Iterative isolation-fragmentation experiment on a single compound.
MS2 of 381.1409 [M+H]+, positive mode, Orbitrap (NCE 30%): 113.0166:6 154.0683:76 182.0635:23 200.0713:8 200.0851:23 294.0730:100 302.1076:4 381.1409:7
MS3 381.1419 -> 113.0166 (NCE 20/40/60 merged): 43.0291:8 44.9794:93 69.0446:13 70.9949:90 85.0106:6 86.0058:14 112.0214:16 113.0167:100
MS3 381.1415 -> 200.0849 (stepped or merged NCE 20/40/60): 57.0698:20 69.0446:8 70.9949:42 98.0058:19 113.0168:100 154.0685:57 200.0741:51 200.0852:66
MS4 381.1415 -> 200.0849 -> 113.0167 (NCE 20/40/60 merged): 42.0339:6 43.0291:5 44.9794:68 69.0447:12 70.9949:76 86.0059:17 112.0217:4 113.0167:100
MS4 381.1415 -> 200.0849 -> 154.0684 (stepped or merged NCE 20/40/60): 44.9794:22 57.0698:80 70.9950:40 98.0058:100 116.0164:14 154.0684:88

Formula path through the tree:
C17H25N4O2S2+ -(C13H20N2O2S)-> C4H5N2S+
C17H25N4O2S2+ -(C9H11NOS)-> C8H14N3OS+ -(C4H9NO)-> C4H5N2S+
C17H25N4O2S2+ -(C9H11NOS)-> C8H14N3OS+ -(H2N2O)-> C8H12NS+
1. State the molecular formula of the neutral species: C17H24N4O2S2
2. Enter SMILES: CC(C)(C)c1nc(CC(=O)Nc2nc(CN3CCOCC3)cs2)cs1
